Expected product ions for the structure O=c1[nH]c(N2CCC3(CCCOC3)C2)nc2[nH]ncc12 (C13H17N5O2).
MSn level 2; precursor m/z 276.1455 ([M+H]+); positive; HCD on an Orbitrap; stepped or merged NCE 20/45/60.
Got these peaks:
55.0542/44 67.0542/39 79.0541/62 81.0698/22 97.0647/28 122.0348/26 135.0300/585 142.1226/26 152.0567/26 153.0406/94 164.0566/398 276.1455/1000
